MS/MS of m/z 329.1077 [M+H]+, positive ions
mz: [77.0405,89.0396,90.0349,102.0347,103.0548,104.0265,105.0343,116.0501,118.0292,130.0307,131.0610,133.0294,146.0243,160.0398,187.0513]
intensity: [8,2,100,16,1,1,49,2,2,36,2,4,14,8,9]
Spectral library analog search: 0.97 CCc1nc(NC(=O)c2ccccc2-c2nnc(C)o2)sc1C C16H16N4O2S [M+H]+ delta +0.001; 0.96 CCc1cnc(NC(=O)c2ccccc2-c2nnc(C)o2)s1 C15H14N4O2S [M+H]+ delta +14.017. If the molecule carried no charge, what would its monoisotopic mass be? 328.0994. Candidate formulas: C11H20O11 (-0.4 ppm), C16H16N4O2S (+3.1 ppm), C10H19Cl2FN6O (+7.0 ppm); 72 CHNOPSFCl formulas within 10 ppm. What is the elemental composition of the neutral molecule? C16H16N4O2S. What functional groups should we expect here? amide; benzene ring; thiazole. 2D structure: CCCc1csc(NC(=O)c2ccccc2-c2nnc(C)o2)n1. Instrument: Bruker timsTOF Pro 2. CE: 60 eV. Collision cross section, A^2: 175.8.
